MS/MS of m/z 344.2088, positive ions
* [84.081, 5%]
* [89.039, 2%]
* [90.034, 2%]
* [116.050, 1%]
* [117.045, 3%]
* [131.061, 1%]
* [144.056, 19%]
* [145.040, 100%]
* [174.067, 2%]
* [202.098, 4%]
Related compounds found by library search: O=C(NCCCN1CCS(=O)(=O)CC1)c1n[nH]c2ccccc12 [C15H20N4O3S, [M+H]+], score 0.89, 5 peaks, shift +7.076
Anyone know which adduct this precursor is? [M+H]+
Neutral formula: C18H25N5O2
What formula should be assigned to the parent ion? C18H26N5O2+
Give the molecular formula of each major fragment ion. 145.040 C8H5N2O+, 144.056 C8H6N3+, 84.081 C5H10N+
What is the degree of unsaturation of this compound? 9
Connectivity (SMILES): CN(C)C(=O)C1CCCN1CCCNC(=O)c1n[nH]c2ccccc12
Which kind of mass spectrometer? Bruker timsTOF Pro 2
Which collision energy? 60 eV
CCS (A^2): 184.8
